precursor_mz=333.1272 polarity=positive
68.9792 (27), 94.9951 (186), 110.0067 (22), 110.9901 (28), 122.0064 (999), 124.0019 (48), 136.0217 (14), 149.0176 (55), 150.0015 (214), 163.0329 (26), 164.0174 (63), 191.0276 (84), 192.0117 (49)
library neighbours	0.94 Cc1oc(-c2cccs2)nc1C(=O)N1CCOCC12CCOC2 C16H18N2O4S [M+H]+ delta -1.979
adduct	[M+H]+
candidate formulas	C9H22ClFN6O2S (+0.5 ppm), C17H20N2O3S (+1.4 ppm), C12H20F4N2O2S (+5.3 ppm); 72 CHNOPSFCl formulas within 10 ppm
formula	C17H20N2O3S
fragments	192.0117 C9H6NO2S+, 191.0276 C9H7N2OS+, 164.0174 C8H6NOS+, 150.0015 C7H4NOS+, 149.0176 C7H5N2S+, 122.0064 C6H4NS+
smiles	Cc1oc(-c2cccs2)nc1C(=O)N1CCOC2CCCCC21
instrument	Bruker timsTOF Pro 2
collision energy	60 eV
ccs	177.0
